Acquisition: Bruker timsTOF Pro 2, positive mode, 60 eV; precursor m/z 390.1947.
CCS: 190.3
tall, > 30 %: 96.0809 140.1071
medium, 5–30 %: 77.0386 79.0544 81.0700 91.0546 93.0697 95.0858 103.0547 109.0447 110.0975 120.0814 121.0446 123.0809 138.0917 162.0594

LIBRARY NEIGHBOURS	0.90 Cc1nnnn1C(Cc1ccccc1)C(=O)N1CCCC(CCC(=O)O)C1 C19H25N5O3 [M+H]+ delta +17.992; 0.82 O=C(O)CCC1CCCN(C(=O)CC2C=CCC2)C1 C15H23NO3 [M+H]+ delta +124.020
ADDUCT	[M+H]+
NEUTRAL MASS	389.1863
FORMULA	C19H24FN5O3
DIAGNOSTIC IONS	109.0447 = fluorobenzyl, 77.0386 = phenyl
SMILES	Cc1nnnn1C(Cc1ccc(F)cc1)C(=O)N1CCCC(CCC(=O)O)C1
NAME	3-{1-[3-(4-fluorophenyl)-2-(5-methyl-1H-1,2,3,4-tetrazol-1-yl)propanoyl]piperidin-3-yl}propanoic acid
